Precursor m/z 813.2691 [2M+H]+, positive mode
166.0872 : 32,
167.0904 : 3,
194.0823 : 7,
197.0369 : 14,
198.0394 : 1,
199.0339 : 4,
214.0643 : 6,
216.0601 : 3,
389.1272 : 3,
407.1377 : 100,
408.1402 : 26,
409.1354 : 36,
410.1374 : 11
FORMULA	C20H23ClN2O5
SMILES	O=C(CN1C(=O)C2CCCCC2C1=O)NCCc1cc(Cl)c2c(c1)OCCO2
INSTRUMENT	Bruker timsTOF Pro 2
COLLISION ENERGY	stepped 20/40/60 eV
CCS	264.5
